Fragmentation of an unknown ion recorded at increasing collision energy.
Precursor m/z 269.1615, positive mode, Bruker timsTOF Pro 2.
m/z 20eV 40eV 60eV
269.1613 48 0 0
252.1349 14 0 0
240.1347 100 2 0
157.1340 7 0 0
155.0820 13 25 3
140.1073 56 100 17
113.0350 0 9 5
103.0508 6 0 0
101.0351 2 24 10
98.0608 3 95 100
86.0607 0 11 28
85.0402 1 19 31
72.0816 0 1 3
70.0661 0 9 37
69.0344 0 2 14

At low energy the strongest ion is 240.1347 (C11H18N3O3+), but at high energy 98.0608 (C5H8NO+) outgrows it.
Question: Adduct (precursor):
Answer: [M+H]+
Question: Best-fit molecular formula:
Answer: C12H20N4O3
Question: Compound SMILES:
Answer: CC(CNC(=O)C1CNC(=O)N1)CN1CCCC1=O
Question: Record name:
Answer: N-[2-methyl-3-(2-oxopyrrolidin-1-yl)propyl]-2-oxoimidazolidine-4-carboxamide
